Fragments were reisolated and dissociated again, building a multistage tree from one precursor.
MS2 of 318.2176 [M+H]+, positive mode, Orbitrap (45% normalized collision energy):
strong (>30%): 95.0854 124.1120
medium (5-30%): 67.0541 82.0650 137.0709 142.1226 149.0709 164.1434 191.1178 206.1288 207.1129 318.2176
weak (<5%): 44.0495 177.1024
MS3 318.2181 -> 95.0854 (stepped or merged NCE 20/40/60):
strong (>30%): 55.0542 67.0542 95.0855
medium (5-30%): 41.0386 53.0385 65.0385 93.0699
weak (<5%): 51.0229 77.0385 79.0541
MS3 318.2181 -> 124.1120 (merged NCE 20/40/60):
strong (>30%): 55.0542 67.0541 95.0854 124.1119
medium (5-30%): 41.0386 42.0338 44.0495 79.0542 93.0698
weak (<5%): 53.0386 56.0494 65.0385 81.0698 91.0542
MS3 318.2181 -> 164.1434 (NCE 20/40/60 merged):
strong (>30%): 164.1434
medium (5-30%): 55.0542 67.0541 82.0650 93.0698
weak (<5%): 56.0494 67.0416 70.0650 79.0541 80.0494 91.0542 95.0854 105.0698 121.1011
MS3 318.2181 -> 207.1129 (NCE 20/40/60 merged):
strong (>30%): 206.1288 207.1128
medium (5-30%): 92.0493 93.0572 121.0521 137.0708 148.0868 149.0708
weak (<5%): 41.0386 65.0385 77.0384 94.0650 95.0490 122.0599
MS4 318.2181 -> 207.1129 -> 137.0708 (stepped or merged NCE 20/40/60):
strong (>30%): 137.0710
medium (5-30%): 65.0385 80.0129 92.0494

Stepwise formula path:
C18H28N3O2+ -(C11H17N3O2)-> C7H11+
C18H28N3O2+ -(C10H14N2O2)-> C8H14N+
C18H28N3O2+ -(C7H10N2O2)-> C11H18N+
formula	C18H27N3O2
smiles	O=c1ccc(C2CC2)nn1CC1CN(CC2(O)CCCCC2)C1
